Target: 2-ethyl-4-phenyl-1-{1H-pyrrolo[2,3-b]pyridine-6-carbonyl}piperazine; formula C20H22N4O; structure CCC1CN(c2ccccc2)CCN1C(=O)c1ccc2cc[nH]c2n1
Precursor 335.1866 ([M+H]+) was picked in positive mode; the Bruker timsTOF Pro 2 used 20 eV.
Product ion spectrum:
strong (>30%): 145.0402 [C8H5N2O+] 335.1870 [C20H23N4O+]
medium (5-30%): 117.0455 [C7H5N2+] 188.0824 [C10H10N3O+] 189.1396 [C12H17N2+] 216.1136 [C12H14N3O+] 264.1142 [C16H14N3O+] 317.1768 [C20H21N4+]
weak (<5%): 292.1446 [C18H18N3O+]
CCS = 180.7
